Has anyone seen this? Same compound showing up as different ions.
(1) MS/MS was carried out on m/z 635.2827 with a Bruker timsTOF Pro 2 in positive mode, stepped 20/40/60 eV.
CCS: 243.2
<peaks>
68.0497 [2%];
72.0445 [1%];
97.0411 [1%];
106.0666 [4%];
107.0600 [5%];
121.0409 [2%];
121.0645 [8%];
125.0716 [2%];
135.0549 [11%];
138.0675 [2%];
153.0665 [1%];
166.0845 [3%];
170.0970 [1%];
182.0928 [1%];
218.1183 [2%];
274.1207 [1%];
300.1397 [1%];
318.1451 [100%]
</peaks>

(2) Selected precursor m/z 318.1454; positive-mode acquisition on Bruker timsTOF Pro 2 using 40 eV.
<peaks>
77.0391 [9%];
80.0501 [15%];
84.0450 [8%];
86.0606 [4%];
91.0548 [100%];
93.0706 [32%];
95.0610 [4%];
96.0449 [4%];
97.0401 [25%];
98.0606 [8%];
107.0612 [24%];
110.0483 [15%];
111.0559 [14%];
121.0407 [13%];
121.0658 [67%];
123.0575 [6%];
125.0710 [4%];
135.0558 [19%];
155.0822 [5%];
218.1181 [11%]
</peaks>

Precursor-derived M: 317.1377 from 635.2827 as [2M+H]+; 317.1381 from 318.1454 as [M+H]+.
- Formula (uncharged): C16H19N3O4
- MS2 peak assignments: from the [2M+H]+ precursor, 318.1451 C16H20N3O4+, 135.0549 C7H7N2O+, 121.0645 C8H9O+, 107.0600 C6H7N2+, 106.0666 C7H8N+
- Top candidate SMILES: Cc1ccc(OCC(=O)NC2COCC2Oc2cn[nH]c2)cc1
